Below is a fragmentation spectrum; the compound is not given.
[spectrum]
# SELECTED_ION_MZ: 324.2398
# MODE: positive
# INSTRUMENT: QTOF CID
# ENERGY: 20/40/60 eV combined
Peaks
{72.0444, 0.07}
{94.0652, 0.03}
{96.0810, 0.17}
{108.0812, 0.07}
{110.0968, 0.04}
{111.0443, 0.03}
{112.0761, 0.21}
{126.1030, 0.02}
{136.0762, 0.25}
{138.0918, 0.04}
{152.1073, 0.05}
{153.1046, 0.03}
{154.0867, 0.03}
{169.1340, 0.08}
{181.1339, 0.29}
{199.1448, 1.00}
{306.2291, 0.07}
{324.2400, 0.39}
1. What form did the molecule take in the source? [M+H]+
2. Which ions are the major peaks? 199.1448 C10H19N2O2+; 181.1339 C10H17N2O+; 136.0762 C8H10NO+; 112.0761 C6H10NO+; 96.0810 C6H10N+
3. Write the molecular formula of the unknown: C16H29N5O2
4. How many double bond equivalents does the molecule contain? 5
5. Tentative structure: Cc1nnc(CN2CCCC(O)(CC(=O)N(C)C)C2)n1CCC
